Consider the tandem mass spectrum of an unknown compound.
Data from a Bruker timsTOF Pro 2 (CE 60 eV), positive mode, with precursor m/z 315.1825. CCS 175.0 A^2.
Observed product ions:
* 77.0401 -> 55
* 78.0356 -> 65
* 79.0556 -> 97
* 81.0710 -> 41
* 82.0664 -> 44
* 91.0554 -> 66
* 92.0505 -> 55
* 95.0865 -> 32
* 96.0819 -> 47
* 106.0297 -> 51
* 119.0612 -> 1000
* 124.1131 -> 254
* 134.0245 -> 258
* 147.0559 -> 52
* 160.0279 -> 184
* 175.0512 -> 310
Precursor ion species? [M+H]+
Main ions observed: 175.0512 C9H7N2O2+, 134.0245 C7H4NO2+, 119.0612 C7H7N2+
What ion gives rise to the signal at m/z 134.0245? C7H4NO2+
Precursor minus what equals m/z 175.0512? C8H16N2
Formula: C17H22N4O2
Ring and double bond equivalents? 9
Functional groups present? amide; primary amine; furan; pyrazole
Give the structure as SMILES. Cn1cc(-c2ccoc2C(=O)NC2CCC3(CC2)CC3N)cn1
